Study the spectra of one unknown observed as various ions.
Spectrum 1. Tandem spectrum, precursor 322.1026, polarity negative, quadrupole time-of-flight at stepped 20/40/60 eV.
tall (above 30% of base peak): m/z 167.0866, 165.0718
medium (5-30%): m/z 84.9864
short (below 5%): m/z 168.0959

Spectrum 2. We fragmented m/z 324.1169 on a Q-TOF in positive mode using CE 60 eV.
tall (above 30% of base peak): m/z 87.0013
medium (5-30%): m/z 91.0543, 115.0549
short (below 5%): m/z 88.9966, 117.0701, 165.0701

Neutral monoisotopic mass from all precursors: 323.1099 from 322.1026 as [M-H]-, 323.1096 from 324.1169 as [M+H]+.
{"formula": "C18H17N3OS", "fragments": "from the [M-H]- precursor, 167.0866 C13H11-; 165.0718 C13H9-; 84.9864 C2HN2S-", "smiles": "CC(NC(=O)c1cnns1)C(c1ccccc1)c1ccccc1", "name": "N-(1,1-diphenylpropan-2-yl)-1,2,3-thiadiazole-5-carboxamide"}
